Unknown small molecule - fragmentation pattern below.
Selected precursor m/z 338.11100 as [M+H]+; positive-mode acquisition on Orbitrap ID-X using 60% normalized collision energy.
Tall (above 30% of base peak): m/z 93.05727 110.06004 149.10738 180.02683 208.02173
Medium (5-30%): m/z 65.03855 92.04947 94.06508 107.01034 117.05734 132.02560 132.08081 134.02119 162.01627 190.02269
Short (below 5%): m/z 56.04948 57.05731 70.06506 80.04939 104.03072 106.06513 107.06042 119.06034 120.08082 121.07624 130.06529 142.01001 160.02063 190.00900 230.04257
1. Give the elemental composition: C16H14F3N3O2
2. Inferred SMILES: O=c1[nH]cc(C(F)(F)F)cc1C(=O)N(Cc1ccccn1)C1CC1
